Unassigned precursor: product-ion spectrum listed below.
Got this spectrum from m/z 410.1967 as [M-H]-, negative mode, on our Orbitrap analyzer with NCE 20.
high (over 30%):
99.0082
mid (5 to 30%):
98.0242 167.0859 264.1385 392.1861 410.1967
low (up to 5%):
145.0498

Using [M-H]-, the arithmetic 410.1967 + 1.0073 gives 411.2040 Da for M.
5 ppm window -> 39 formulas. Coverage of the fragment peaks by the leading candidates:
C16H33N3O7S +0.1 ppm, 100%
C14H27F2N7O5 -0.5 ppm, 100%
C24H29NO5 -1.5 ppm, 100%
Result: C24H29NO5 (-1.5 ppm, RDBE 11). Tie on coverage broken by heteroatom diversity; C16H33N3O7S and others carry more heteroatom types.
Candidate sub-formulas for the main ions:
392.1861 C24H26NO4-, loss of water (H2O)
264.1385 C18H18NO-, loss of C6H10O4
167.0859 C13H11-, loss of C11H17NO5
99.0082 C4H3O3-, loss of C20H25NO2
98.0242 C4H4NO2-, loss of C20H24O3
Which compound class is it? Benzene and substituted derivatives / Biphenyls and derivatives
Assigned: Sacubitril / C24H29NO5 / CCOC(=O)C(C)CC(Cc1ccc(-c2ccccc2)cc1)NC(=O)CCC(=O)O
